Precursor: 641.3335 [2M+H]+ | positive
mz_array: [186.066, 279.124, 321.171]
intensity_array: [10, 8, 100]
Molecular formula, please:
C19H20N4O
Looking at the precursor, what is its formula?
C38H41N8O2+
Which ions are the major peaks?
321.171 C19H21N4O+; 279.124 C16H15N4O+; 186.066 C10H8N3O+
Name:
2-methyl-N-[4-(propan-2-yl)phenyl]-4-(1H-1,2,4-triazol-1-yl)benzamide
Annotated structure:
O=C(Nc1ccc(C(C)C)cc1)c1ccc(-n2cncn2)cc1C
MS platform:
Bruker timsTOF Pro 2
Which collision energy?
60 eV
Collision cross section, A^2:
284.9
